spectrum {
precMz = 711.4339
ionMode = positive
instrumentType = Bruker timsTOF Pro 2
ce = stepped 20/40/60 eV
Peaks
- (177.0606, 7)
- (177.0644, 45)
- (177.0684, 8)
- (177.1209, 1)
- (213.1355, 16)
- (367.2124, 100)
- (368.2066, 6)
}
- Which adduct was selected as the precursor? [2M+Na]+
- Formula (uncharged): C19H28N4O2
- Determine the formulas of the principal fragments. 213.1355 C12H18N2Na+; 177.0644 C7H10N2NaO2+
- Substructure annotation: amide; aniline nitrogen; urea; benzene ring; pyrrolidine
- Structure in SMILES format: c1c(C)ccc(CNC(=O)NCC(=O)N2CCCC2)c1N1CCCC1
